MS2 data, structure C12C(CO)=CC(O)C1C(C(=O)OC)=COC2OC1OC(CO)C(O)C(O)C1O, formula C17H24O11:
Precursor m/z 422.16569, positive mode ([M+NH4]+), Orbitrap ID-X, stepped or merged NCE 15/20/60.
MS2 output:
67.05400   5 C5H7+
91.05398   26 C7H7+
95.04889   7 C6H7O+
119.04894   41 C8H7O+
123.04398   4 C7H7O2+
147.04398   34 C9H7O2+
175.03932   13 C10H7O3+
179.07053   5 C10H11O3+
189.05480   10 C11H9O3+
193.04984   12 C10H9O4+
207.06546   53 C11H11O4+
225.07619   100 C11H13O5+
